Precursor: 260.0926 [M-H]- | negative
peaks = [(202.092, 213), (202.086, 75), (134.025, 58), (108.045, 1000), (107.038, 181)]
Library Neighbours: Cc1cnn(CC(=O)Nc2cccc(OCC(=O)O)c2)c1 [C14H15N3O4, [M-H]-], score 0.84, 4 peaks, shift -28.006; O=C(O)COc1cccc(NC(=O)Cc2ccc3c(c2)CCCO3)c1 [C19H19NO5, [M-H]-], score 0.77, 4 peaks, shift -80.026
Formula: C14H15NO4
Precursor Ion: C14H14NO4-
Smiles: O=C(O)COc1cccc(NC(=O)C2CC=CC2)c1
Name: 2-[3-(cyclopent-3-ene-1-amido)phenoxy]acetic acid
Instrument: Bruker timsTOF Pro 2
Collision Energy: 40 eV
Ccs: 170.3
